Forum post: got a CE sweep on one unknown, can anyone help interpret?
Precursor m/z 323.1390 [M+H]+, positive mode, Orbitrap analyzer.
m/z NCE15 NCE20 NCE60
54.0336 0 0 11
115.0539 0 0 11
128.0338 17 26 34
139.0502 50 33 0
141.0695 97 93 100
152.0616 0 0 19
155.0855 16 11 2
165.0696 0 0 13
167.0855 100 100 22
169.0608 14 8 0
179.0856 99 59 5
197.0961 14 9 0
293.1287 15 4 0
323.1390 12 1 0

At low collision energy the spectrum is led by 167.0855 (C13H11+); at high energy, 141.0695 (C11H9+) takes over.
1. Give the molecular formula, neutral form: C19H18N2O3
2. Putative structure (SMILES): Cc1nc(C(=O)N2CC(OCc3cccc4ccccc34)C2)co1
